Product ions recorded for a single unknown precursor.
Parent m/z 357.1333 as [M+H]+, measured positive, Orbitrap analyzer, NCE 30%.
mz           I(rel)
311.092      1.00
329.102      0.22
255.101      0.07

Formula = C20H20O6
Smiles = CCCc1cc2c(=O)c(-c3ccc(C(=O)OCC)o3)coc2cc1OC
